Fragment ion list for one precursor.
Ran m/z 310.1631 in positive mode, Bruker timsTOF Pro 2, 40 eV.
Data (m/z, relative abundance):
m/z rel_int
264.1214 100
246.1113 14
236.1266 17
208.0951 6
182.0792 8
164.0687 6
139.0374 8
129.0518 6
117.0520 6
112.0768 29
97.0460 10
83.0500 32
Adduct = [M+H]+
Formula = C14H22F3NO3
Smiles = CCOCC1(C(=O)N2CCCC(O)(C(F)(F)F)CC2)CC1
